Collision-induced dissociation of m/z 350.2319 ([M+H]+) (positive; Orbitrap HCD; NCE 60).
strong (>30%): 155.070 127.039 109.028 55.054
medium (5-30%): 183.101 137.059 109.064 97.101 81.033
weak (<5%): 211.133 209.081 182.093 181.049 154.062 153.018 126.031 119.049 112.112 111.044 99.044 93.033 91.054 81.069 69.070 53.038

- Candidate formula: C20H31NO4
- Fragment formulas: 183.101 C10H15O3+, 81.033 C5H5O+, 55.054 C4H7+
- Candidate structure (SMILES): CCOc1cc(C(=O)NC2CCCCC2C)cc(OCC)c1OCC
